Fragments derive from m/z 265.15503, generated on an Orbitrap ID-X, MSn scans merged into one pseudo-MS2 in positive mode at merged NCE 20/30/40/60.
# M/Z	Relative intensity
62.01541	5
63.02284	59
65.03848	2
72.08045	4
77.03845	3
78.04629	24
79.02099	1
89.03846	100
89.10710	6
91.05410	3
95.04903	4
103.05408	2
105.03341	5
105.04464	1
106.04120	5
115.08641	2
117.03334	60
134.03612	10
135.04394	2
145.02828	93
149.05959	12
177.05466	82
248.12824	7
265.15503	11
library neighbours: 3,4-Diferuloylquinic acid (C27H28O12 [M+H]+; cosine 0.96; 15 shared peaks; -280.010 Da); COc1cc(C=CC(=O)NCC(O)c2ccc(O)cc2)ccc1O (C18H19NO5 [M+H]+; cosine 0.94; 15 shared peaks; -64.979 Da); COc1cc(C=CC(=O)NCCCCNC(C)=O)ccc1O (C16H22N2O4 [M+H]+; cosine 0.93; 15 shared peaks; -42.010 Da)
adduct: [M+H]+
formula: C14H20N2O3
fragments: 177.05466 C10H9O3+, 145.02828 C9H5O2+, 89.03846 C7H5+
class: Phenylpropanoids and polyketides > Cinnamic acids and derivatives
smiles: c1c(C=CC(=O)NCCCCN)ccc(O)c1OC
name: Feruloylputrescine
reported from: Solanum tuberosum, Nicotiana tabacum
